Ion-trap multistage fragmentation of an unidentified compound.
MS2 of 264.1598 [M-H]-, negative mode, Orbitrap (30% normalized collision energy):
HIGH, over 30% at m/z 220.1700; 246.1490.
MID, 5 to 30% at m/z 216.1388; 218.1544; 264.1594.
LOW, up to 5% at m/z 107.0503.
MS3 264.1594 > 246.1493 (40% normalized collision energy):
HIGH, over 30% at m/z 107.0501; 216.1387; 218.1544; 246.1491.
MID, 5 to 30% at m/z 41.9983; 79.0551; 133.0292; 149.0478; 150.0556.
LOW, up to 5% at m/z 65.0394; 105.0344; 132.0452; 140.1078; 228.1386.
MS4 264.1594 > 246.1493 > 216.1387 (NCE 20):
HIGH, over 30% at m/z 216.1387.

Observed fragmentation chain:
C15H22NO3- -(H2O)-> C15H20NO2- -(CH2O)-> C14H18NO-
Formula	C15H23NO3
Smiles	CC1CCC(NC(=O)C2CC=CCC2C(=O)O)CC1
